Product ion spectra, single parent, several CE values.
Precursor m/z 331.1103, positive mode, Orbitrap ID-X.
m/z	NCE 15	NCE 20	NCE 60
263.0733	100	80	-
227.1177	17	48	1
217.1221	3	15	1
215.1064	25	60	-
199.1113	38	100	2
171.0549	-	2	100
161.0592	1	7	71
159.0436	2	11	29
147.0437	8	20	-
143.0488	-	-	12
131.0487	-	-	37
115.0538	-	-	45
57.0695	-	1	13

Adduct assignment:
[M+H]+
Give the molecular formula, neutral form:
C17H18N2O3S
2D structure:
CCCCOc1ccc2cc(S(=O)(=O)n3cccn3)ccc2c1
Record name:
1-[(6-butoxy-2-naphthyl)sulfonyl]-1H-pyrazole
